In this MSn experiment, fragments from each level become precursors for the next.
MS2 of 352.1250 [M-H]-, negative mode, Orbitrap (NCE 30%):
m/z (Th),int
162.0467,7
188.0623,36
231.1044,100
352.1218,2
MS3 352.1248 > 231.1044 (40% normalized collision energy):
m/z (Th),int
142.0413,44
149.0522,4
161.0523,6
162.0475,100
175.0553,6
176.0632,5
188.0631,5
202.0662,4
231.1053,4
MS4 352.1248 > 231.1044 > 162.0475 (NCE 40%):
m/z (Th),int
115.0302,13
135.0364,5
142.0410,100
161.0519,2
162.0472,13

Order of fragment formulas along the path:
C15H19FN5O2S- -(C3H7NO2S)-> C12H12FN4- -(C4H7N)-> C8H5FN3-
formula	C15H20FN5O2S
smiles	c1(N2CCN(S(=O)(=O)NC(C)C)CC2)ncnc2c(F)cccc12
